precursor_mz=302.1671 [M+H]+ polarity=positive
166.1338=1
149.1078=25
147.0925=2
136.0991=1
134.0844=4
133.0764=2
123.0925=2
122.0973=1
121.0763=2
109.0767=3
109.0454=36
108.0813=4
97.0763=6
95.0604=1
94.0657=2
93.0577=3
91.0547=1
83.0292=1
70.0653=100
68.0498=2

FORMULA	C17H20FN3O
GROUPS	amide; benzene ring; pyrrolidine; pyrazole; aryl fluoride
SMILES	Cc1n[nH]c(C)c1C1CCCN1C(=O)Cc1cccc(F)c1
INSTRUMENT	Bruker timsTOF Pro 2
COLLISION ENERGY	40 eV
CCS	167.8
